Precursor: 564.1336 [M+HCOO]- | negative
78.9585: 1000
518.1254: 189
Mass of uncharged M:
519.1344
Suggest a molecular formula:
C23H32Cl2NO6P
Major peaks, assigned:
518.1254 C23H31Cl2NO6P-; 78.9585 O3P-
Characteristic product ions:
78.9585 = metaphosphate
What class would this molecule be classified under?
Estrane steroids
Title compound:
Estramustine phosphate
Suggested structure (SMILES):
CC12CCC3c4ccc(OC(=O)N(CCCl)CCCl)cc4CCC3C1CCC2OP(=O)(O)O
MS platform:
Orbitrap ID-X
CE:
stepped or merged NCE 15/20/60
